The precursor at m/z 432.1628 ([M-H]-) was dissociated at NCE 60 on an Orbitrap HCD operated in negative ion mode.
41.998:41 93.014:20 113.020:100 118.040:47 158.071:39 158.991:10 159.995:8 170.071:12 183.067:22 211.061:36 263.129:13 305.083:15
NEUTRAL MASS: 433.1714
FORMULA: C24H21F2N5O
GROUPS: amide, benzene ring, pyridine, pyrrolidine, aryl fluoride
SMILES: O=C(c1cc(F)ccc1F)N1CCC2(C1)Nc1cccnc1N=C2NCc1ccccc1
